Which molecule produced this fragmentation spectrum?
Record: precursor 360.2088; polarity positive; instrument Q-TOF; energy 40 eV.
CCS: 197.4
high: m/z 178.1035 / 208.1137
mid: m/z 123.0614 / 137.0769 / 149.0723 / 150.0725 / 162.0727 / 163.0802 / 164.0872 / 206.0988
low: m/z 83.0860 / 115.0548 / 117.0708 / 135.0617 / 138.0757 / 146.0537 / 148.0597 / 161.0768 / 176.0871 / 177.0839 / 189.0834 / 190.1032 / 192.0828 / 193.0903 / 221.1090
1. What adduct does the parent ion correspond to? [M+H]+
2. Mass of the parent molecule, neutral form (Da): 359.2009
3. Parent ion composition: C20H27FN3O2+
4. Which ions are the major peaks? 208.1137 C12H15FNO+, 178.1035 C11H13FN+, 163.0802 C10H10FN+, 137.0769 C9H10F+, 123.0614 C8H8F+
5. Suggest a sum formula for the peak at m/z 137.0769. C9H10F+
6. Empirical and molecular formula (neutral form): C20H26FN3O2
7. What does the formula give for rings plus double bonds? 9
8. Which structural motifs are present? tertiary amine, benzene ring, morpholine, aryl fluoride
9. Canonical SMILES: Cc1cc(C2CN(Cc3noc(C4CCCCC4)n3)CCO2)ccc1F
